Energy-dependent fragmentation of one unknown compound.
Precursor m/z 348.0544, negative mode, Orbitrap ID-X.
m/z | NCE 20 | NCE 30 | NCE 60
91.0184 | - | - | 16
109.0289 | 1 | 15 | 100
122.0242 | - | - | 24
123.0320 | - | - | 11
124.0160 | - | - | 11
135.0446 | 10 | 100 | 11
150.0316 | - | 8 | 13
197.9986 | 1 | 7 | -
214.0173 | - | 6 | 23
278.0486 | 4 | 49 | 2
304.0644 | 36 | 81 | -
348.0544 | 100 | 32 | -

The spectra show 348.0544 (C16H14NO6S-) as the strongest signal at low energy, with 109.0289 (C6H5O2-) taking its place at high energy.
ADDUCT	[M-H]-
FORMULA	C16H15NO6S
SMILES	c1cc(S(=O)(=O)NCc2ccc(C(=O)O)cc2)cc2c1OCCO2
